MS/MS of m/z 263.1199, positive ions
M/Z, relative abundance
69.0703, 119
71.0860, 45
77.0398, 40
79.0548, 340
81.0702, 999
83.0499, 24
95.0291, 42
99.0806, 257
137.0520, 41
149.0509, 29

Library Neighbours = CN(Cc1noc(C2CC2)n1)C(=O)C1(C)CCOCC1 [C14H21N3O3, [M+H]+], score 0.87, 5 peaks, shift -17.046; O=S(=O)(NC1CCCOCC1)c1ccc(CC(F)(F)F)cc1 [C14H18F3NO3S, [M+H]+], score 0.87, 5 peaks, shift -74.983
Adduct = [M+H]+
Neutral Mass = 262.1118
Formula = C14H15FN2O2
Smiles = CC1(c2nc(-c3cccc(F)c3)no2)CCOCC1
Instrument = Bruker timsTOF Pro 2
Collision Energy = 40 eV
Ccs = 156.4
